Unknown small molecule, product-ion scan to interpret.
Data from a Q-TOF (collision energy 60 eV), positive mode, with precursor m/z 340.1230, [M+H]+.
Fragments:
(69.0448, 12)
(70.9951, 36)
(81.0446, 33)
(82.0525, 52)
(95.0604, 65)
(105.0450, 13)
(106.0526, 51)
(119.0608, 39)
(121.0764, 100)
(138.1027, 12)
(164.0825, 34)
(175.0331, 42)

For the [M+H]+ case the neutral comes to 340.1230 - 1.0073 = 339.1157 Da.
With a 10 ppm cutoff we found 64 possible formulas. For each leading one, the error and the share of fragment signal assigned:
C11H16F3N5O4 +0.8 ppm, 100%
C17H17N5OS +1.0 ppm, 100%
C14H15F2N5O3 +4.2 ppm, 100%
Tie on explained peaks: C17H17N5OS vs C11H16F3N5O4. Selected C17H17N5OS at +1.0 ppm, RDBE 12.
Given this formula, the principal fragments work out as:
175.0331 C9H7N2S+, loss of C8H11N3O
164.0825 C8H10N3O+, loss of C9H8N2S
121.0764 C7H9N2+, loss of C10H9N3OS
119.0608 C7H7N2+, loss of C10H11N3OS
106.0526 C6H6N2+, loss of C11H12N3OS
95.0604 C5H7N2+, loss of C12H11N3OS
82.0525 C4H6N2+, loss of C13H12N3OS
Annotated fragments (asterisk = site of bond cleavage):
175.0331 *Cc1csc(-c2cccnc2)n1
164.0825 *C(=O)NC1CCc2nccn2C1
121.0764 *C1CCc2nccn2C1
119.0608 *C1CCc2nccn2C1
Formula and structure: C17H17N5OS; n1c(CC(=O)NC2CCc3nccn3C2)csc1-c1cccnc1
